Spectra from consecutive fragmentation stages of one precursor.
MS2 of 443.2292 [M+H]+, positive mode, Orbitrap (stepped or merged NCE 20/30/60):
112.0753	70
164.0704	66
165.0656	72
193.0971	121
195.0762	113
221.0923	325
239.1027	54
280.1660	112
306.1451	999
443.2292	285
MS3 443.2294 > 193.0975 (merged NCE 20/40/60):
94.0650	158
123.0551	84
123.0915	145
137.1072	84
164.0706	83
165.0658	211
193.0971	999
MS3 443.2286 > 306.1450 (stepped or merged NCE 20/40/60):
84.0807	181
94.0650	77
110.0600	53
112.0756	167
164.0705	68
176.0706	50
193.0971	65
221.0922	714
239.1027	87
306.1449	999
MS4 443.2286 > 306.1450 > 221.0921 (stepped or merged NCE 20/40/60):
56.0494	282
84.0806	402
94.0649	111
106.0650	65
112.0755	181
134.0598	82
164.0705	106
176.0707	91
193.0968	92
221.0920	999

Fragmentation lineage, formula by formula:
C23H31N4O5+ -(C13H18N2O3)-> C10H13N2O2+
C23H31N4O5+ -(C8H11NO)-> C15H20N3O4+ -(C4H7NO)-> C11H13N2O3+
1. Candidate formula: C23H30N4O5
2. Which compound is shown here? N-(4-METHOXY-2-METHYLPHENYL)-4-[5-METHYL-4-(MORPHOLINE-4-CARBONYL)-1,3-OXAZOL-2-YL]PIPERIDINE-1-CARBOXAMIDE
3. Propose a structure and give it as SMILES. COc1ccc(NC(=O)N2CCC(c3nc(C(=O)N4CCOCC4)c(C)o3)CC2)c(C)c1
